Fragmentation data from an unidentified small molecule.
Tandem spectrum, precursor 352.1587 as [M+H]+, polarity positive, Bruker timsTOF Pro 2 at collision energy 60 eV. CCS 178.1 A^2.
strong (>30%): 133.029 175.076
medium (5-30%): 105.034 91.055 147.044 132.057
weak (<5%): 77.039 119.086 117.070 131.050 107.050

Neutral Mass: 351.1504
Precursor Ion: C18H26NO4S+
Fragments: 175.076 C11H11O2+, 133.029 C8H5O2+, 105.034 C7H5O+
Diagnostic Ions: 105.034 = benzoyl, 77.039 = phenyl
Formula: C18H25NO4S
Rdbe: 7
Groups: amide; benzene ring; piperidine
Smiles: CC1(C)COc2c(C(=O)N3CCCCC3CS(C)(=O)=O)cccc21
Name: 1-(3,3-dimethyl-2,3-dihydro-1-benzofuran-7-carbonyl)-2-(methanesulfonylmethyl)piperidine
